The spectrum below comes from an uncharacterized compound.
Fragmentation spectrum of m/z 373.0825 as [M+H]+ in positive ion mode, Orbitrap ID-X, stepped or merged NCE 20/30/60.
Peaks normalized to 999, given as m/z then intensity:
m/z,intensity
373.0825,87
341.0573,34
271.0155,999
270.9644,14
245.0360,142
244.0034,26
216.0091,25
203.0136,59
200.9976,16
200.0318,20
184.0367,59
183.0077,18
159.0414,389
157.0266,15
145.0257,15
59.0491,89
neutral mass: 372.0755
precursor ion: C16H16F3N2O3S+
formula: C16H15F3N2O3S
rdbe: 9
smiles: CCC(C(=O)Nc1nc(-c2c(F)cc(F)cc2F)c(C)s1)C(=O)OC
